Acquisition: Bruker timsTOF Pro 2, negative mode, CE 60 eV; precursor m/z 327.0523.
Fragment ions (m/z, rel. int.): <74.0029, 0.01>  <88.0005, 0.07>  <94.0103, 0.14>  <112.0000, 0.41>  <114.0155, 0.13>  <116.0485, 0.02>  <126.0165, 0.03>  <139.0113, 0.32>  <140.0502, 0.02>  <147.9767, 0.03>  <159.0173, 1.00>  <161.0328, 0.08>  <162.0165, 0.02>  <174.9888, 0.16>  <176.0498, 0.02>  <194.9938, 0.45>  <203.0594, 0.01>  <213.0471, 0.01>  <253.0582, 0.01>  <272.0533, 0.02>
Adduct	[M-H]-
Formula	C15H12ClF3N2O
Smiles	c1cccc2c1C(Nc1ncc(C(F)(F)F)cc1Cl)C(O)C2
